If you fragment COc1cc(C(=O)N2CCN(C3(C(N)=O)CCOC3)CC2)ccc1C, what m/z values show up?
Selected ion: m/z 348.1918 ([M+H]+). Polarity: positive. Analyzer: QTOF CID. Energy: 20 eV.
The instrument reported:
149.060 999
155.119 22
182.130 55
303.171 510
348.193 694
CCS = 190.1
